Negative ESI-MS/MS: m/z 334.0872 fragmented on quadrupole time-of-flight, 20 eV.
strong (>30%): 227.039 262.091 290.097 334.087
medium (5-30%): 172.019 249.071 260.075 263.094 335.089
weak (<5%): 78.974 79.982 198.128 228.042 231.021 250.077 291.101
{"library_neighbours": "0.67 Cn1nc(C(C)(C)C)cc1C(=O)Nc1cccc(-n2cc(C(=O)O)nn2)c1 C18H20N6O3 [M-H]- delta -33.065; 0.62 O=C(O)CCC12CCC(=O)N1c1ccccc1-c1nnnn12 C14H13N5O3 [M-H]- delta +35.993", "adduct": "[M-H]-", "candidate_formulas": "C10H20F3N3O2S2 (-1.3 ppm), C15H17N3O4S (+1.5 ppm), C8H20ClFN5O4P (+5.8 ppm), C17H15F2NO4 (-7.3 ppm), C11H23ClFNO5S (-7.4 ppm); 75 CHNOPSFCl formulas within 10 ppm", "formula": "C15H17N3O4S", "fragments": "290.097 C14H16N3O2S-; 227.039 C10H11O4S-; 172.019 C5H6N3O2S-; 79.982 H2NO2S-", "groups": "carboxylic acid, sulfonamide, benzene ring", "smiles": "CC(C)c1ccc(C(=O)O)cc1S(=O)(=O)NCc1cccnn1", "name": "4-(propan-2-yl)-3-{[(pyridazin-3-yl)methyl]sulfamoyl}benzoic acid"}
